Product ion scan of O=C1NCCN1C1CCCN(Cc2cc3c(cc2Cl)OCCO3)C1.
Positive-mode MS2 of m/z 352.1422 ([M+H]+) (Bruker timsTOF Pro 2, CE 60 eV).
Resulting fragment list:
Large, over 30%: 183.0215 [C9H8ClO2+] / 157.0057 [C7H6ClO2+] / 91.0544 [C7H7+]. Medium, 5 to 30%: 155.0264 [C8H8ClO+] / 110.9998 [C6H4Cl+] / 75.0229 [C6H3+].
Collision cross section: 181.3
